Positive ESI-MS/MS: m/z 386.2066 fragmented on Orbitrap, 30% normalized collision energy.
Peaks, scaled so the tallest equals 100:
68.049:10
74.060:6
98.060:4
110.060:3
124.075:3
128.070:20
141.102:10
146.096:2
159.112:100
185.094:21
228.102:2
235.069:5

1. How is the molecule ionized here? [M+H]+
2. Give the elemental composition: C21H27N3O4
3. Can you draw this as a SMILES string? CNC(=O)CC1CN(C(=O)NCCc2ccc(OC)c3ccccc23)CC1O
